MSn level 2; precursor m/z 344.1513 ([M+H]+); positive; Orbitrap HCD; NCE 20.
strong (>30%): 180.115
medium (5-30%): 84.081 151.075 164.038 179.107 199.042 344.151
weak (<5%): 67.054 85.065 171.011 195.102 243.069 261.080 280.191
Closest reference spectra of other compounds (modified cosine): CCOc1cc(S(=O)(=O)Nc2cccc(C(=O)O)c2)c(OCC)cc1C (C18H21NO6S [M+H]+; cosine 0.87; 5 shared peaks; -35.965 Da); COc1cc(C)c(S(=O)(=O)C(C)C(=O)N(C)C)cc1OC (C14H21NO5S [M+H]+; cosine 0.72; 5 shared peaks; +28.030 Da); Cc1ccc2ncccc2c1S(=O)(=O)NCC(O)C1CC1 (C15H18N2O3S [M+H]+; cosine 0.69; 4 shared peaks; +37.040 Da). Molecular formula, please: C16H25NO5S. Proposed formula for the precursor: C16H26NO5S+. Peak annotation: 199.042 C9H11O3S+; 180.115 C11H16O2+; 179.107 C11H15O2+; 151.075 C9H11O2+; 84.081 C5H10N+. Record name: 2,5-diethoxy-4-methyl-N-[(oxolan-2-yl)methyl]benzene-1-sulfonamide. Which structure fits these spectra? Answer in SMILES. CCOc1cc(S(=O)(=O)NCC2CCCO2)c(OCC)cc1C.
